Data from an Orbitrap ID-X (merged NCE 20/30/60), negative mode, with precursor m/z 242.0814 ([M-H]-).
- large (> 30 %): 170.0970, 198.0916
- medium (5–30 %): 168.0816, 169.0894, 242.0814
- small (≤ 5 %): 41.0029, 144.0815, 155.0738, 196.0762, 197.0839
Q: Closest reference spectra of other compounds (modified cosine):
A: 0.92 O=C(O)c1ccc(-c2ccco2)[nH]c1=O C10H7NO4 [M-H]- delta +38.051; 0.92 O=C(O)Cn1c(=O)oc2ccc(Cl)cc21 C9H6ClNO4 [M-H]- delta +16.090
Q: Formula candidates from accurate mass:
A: C9H14ClN5O (0.0 ppm), C6H17N3O5S (-0.9 ppm), C7H10FN7O2 (+2.8 ppm), C14H13NO3 (-3.6 ppm), C7H18FN3OS2 (+4.7 ppm); 9 CHNOPSFCl formulas within 5 ppm
Q: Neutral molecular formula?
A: C14H13NO3
Q: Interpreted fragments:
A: 198.0916 C13H12NO-, 170.0970 C12H12N-, 169.0894 C12H11N-, 168.0816 C12H10N-
Q: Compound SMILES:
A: Cc1ccc(-n2cc(C(=O)O)ccc2=O)cc1C
Q: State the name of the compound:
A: 1-(3,4-dimethylphenyl)-6-oxo-1,6-dihydropyridine-3-carboxylic acid
